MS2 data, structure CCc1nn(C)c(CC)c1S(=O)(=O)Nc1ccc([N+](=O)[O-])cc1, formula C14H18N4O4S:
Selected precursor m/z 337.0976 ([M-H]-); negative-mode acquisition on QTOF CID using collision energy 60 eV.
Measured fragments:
(107.0380 335)
(135.0203 48) (C6H3N2O2-)
(136.0279 89) (C6H4N2O2-)
(137.0358 1000) (C6H5N2O2-)
(163.0333 76) (C8H7N2S-)
(165.0462 26)
